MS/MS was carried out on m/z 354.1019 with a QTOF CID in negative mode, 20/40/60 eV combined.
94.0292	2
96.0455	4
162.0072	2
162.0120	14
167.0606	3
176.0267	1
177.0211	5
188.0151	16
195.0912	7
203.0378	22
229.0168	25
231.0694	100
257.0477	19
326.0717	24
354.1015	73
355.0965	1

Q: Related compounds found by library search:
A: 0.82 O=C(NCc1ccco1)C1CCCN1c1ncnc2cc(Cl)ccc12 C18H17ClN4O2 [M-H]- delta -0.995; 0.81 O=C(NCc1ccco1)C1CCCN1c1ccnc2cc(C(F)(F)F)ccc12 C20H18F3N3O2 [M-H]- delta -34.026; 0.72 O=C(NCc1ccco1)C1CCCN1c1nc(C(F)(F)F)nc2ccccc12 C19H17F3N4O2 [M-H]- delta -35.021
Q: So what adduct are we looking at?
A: [M-H]-
Q: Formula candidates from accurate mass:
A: C19H18ClN3O2 (+1.2 ppm), C11H15FN9O2P (+6.0 ppm), C14H20F3NO4S (+7.5 ppm); 83 CHNOPSFCl formulas within 10 ppm
Q: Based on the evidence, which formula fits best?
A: C19H18ClN3O2
Q: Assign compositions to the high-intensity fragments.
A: 326.0717 C17H13ClN3O2-, 231.0694 C13H12ClN2-, 229.0168 C12H6ClN2O-
Q: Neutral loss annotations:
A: C2H4 (ethylene) to 326.0717
Q: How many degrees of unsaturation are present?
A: 12
Q: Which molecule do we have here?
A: 1-(6-chloroquinolin-4-yl)-N-[(furan-2-yl)methyl]pyrrolidine-2-carboxamide
Q: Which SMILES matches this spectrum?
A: O=C(NCc1ccco1)C1CCCN1c1ccnc2ccc(Cl)cc12
